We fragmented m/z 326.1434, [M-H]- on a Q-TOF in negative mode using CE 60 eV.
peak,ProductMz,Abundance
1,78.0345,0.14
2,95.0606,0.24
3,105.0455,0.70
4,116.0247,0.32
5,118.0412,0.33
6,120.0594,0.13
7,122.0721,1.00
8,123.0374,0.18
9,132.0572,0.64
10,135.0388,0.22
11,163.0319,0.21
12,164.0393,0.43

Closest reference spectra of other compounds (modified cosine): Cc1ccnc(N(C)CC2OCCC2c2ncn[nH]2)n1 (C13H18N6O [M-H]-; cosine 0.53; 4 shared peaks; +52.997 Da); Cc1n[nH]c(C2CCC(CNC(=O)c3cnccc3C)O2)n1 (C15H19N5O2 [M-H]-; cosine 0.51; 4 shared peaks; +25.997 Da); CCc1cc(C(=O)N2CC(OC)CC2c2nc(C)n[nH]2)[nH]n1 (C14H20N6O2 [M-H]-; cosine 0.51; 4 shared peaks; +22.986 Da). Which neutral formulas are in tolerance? C14H19F2N5O2 (0.0 ppm), C9H25N7O2S2 (-1.3 ppm), C18H27Cl2N (-4.2 ppm), C13H24ClF2N3O2 (-5.6 ppm), C14H28ClFNO2P (-7.2 ppm); 34 CHNOPSFCl formulas within 10 ppm. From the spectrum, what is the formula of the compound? C14H19F2N5O2. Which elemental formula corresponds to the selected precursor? C14H18F2N5O2-. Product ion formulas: 122.0721 C6H8N3-; 118.0412 C6H4N3-; 105.0455 C6H5N2-; 95.0606 C5H7N2-; 78.0345 C5H4N-. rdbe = 7. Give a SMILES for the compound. CC(=O)NC(C)(C)c1noc(Cc2c(C)nn(C(F)F)c2C)n1. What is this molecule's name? N-[2-(5-{[1-(difluoromethyl)-3,5-dimethyl-1H-pyrazol-4-yl]methyl}-1,2,4-oxadiazol-3-yl)propan-2-yl]acetamide.
